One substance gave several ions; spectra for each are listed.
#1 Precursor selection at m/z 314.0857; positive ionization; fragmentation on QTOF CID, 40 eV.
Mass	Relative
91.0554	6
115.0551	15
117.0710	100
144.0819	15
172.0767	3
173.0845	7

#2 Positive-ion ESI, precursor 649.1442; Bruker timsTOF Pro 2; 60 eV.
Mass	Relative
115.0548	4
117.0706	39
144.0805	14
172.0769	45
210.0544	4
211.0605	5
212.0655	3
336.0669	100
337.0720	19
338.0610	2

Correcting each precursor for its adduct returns 313.0784 from 314.0857 as [M+H]+; 313.0775 from 649.1442 as [2M+Na]+.
1. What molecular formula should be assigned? C17H15NO3S
2. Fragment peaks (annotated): from the [M+H]+ precursor, 173.0845 C11H11NO+, 144.0819 C10H10N+, 91.0554 C7H7+
3. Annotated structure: Cc1ccc(-c2nc(CS(=O)(=O)c3ccccc3)co2)cc1
4. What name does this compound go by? 4-[(benzenesulfonyl)methyl]-2-(4-methylphenyl)-1,3-oxazole
